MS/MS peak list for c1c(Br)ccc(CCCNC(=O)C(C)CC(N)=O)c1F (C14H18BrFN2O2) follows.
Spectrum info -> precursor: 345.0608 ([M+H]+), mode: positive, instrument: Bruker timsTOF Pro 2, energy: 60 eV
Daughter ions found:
    <mz>107.030</mz><i>43</i> <C7H4F+>
    <mz>108.038</mz><i>136</i> <C7H5F+>
    <mz>134.053</mz><i>72</i> <C9H7F+>
    <mz>135.061</mz><i>63</i> <C9H8F+>
    <mz>136.069</mz><i>31</i> <C9H9F+>
    <mz>186.955</mz><i>1000</i> <C7H5BrF+>
